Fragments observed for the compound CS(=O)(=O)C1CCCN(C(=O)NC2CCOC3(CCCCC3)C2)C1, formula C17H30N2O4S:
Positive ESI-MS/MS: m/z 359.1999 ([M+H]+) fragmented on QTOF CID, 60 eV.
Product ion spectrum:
* mz:67.055 ab:4 C5H7+
* mz:77.039 ab:13 C6H5+
* mz:79.055 ab:16 C6H7+
* mz:81.001 ab:24 CH5O2S+
* mz:81.071 ab:11 C6H9+
* mz:82.067 ab:7 C5H8N+
* mz:84.082 ab:90 C5H10N+
* mz:91.055 ab:12 C7H7+
* mz:93.071 ab:19 C7H9+
* mz:107.086 ab:10 C8H11+
* mz:109.102 ab:6 C8H13+
* mz:110.061 ab:12 C6H8NO+
* mz:128.071 ab:100 C6H10NO2+
* mz:164.074 ab:10 C6H14NO2S+
* mz:190.054 ab:52 C7H12NO3S+
